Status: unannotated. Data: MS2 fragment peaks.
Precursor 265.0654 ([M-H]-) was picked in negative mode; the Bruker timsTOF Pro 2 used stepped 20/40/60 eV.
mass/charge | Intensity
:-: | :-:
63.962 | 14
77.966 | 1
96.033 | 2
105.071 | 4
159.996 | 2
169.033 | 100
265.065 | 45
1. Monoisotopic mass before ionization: 266.0725
2. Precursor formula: C12H13N2O3S-
3. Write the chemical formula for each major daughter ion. 169.033 C8H9O2S-, 105.071 C8H9-, 63.962 O2S-
4. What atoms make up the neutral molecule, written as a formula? C12H14N2O3S
5. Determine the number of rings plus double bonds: 7
6. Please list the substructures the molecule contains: sulfonamide; benzene ring
7. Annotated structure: Cc1cccc(CS(=O)(=O)Nc2cc(C)on2)c1
